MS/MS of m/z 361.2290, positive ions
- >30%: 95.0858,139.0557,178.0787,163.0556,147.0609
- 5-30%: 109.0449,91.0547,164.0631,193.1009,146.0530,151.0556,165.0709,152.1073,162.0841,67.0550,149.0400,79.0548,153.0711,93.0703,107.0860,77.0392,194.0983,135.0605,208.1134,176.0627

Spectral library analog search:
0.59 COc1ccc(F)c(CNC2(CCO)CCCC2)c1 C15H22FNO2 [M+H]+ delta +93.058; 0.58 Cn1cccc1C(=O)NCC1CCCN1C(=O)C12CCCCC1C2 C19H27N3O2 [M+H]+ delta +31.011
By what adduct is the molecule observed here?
[M+H]+
Calc. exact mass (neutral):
360.2213
Identify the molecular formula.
C21H29FN2O2
Main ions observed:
178.0787 C11H11FO+, 163.0556 C10H8FO+, 147.0609 C10H8F+, 139.0557 C8H8FO+, 95.0858 C7H11+
Diagnostic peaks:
109.0449 = fluorobenzyl; 91.0547 = benzyl/tropylium
Canonical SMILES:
COc1ccc(C2CCN(C(=O)C3CC4(CCNCC4)C3)C2C)cc1F
Instrument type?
Bruker timsTOF Pro 2
Collision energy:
60 eV
Collision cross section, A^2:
206.2
